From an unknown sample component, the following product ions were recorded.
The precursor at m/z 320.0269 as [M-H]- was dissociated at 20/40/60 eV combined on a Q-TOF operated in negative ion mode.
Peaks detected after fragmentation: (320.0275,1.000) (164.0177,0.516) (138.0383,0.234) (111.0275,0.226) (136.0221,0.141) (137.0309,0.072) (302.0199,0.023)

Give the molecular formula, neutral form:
C14H12ClN3O2S
Structure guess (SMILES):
NC(=O)c1c(NC(=O)c2cc(Cl)ccn2)sc2c1CCC2
